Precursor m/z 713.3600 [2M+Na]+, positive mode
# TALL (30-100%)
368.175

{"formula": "C19H24FN3O2", "instrument": "Bruker timsTOF Pro 2", "collision_energy": "40 eV", "ccs": "263.2"}
